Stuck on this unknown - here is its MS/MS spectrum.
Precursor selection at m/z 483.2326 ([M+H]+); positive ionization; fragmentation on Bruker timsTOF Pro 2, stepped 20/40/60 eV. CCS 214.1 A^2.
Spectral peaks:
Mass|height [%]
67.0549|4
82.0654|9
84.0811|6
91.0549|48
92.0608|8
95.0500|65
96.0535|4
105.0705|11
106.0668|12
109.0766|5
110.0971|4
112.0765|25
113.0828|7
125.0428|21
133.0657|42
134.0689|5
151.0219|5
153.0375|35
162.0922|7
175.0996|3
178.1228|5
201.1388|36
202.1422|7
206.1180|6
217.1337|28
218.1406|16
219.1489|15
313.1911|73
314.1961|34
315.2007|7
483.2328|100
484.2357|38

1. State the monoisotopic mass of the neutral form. 482.2239
2. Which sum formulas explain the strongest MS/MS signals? 313.1911 C19H25N2O2+, 95.0500 C6H7O+, 91.0549 C7H7+
3. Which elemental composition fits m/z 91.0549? C7H7+
4. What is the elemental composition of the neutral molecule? C27H34N2O4S
5. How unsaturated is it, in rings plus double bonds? 12
6. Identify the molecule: N-benzyl-1-[1-(2,5-dimethylbenzenesulfonyl)cyclopentanecarbonyl]piperidine-4-carboxamide
7. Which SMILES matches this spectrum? Cc1ccc(C)c(S(=O)(=O)C2(C(=O)N3CCC(C(=O)NCc4ccccc4)CC3)CCCC2)c1
